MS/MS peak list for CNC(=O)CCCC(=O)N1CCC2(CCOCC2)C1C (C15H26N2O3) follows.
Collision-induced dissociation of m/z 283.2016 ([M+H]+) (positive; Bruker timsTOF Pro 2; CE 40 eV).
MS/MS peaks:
{"mz": [86.061,93.070,95.086,98.060,100.076,109.102,114.055,121.101,128.071,156.139,224.165,252.160], "intensity": [153,215,193,159,481,98,107,235,107,102,999,133], "annotation": ["C4H8NO+","C7H9+","C7H11+","C5H8NO+","C5H10NO+","C8H13+","C5H8NO2+","C9H13+","C6H10NO2+","C9H18NO+","C13H22NO2+","C14H22NO3+"]}
